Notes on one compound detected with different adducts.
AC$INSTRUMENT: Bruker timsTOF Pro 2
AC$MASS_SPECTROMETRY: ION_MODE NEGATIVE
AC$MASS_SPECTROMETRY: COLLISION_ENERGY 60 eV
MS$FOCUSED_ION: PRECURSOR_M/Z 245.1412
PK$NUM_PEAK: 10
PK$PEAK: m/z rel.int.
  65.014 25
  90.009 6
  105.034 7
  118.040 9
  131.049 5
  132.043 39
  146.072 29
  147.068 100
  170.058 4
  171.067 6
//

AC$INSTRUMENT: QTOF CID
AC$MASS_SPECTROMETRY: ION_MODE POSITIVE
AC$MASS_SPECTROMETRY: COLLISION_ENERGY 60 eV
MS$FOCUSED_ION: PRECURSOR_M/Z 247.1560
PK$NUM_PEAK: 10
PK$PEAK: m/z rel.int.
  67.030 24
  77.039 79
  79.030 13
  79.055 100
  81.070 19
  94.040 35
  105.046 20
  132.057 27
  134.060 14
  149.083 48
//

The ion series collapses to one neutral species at 246.1485 from 245.1412 as [M-H]-, 246.1487 from 247.1560 as [M+H]+.
Composition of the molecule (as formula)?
C13H18N4O
Determine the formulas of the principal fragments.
from the [M+H]+ precursor, 149.083 C7H9N4+, 132.057 C7H6N3+, 105.046 C6H5N2+, 79.055 C6H7+, 77.039 C6H5+
Compound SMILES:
CCc1nc(C#N)cc(NC(C)C2(CO)CC2)n1
